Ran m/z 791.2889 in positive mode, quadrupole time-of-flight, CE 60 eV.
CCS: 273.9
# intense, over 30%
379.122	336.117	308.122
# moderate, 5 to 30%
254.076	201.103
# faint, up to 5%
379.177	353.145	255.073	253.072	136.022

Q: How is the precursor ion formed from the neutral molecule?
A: [2M+H]+
Q: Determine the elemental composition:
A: C20H21N5O2S
Q: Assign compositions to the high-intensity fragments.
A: 379.122 C20H19N4O2S+; 353.145 C19H21N4OS+; 336.117 C19H18N3OS+; 308.122 C18H18N3S+; 254.076 C14H12N3S+
Q: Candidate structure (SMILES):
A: CC(C)C(Sc1nnc(-c2ccccc2)n1-c1ccccc1)C(=O)NC(N)=O
